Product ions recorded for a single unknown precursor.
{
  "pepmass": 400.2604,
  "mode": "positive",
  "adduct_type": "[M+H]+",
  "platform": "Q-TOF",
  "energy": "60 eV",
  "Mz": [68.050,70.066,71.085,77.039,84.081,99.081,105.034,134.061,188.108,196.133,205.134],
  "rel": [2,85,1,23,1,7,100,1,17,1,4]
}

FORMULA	C23H33N3O3
SMILES	CC(C)(C)CC(=O)N1CCCC1C(=O)NC1CCN(C(=O)c2ccccc2)CC1
NAME	N-(1-benzoylpiperidin-4-yl)-1-(3,3-dimethylbutanoyl)pyrrolidine-2-carboxamide
